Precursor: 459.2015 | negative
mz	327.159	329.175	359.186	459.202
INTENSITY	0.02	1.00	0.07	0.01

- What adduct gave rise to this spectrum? [M-H]-
- Formula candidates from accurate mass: C21H36F4O2S2 (-1.1 ppm), C11H26F6N10O3 (-1.3 ppm), C25H32O8 (-2.0 ppm), C19H36ClF2N2O4P (+4.0 ppm), C24H30F2N4OS (-4.5 ppm); 92 CHNOPSFCl formulas within 5 ppm
- Molecular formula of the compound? C25H32O8
- Key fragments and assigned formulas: 359.186 C21H27O5-; 329.175 C20H25O4-
- Loss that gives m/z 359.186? C4H4O3
- What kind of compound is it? Pregnane steroids
- What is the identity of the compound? Prednisolone hemisuccinate
- Write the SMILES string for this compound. CC12C=CC(=O)C=C1CCC1C2C(O)CC2(C)C1CCC2(O)C(=O)COC(=O)CCC(=O)O
- MS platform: Orbitrap ID-X
- Which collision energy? 15% (normalized)
